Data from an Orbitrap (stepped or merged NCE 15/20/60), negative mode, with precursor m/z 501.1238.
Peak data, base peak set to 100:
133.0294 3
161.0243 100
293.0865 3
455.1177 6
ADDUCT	[M+HCOO]-
CANDIDATE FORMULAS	C19H27F3O5S2 (+0.9 ppm), C14H25FN6O6S2 (-1.1 ppm), C13H29FN2O10S2 (+1.8 ppm), C20H24O12 (-2.6 ppm), C18H22F5N2O4P (+4.1 ppm); 162 CHNOPSFCl formulas within 5 ppm
FORMULA	C20H24O12
FRAGMENTS	455.1177 C20H23O12-, 161.0243 C9H5O3-
NEUTRAL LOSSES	CH2O2 (formic acid from the adduct) to 455.1177
CLASS	Phenylpropanoids and polyketides > Coumarins and derivatives > Coumarin glycosides
NP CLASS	Shikimates and Phenylpropanoids; Coumarins
GROUPS	alcohol, glycoside, benzene ring
SMILES	O=c1ccc2ccc(OC3OC(COC4OCC(O)(CO)C4O)C(O)C(O)C3O)cc2o1
NAME	apiosylskimmin
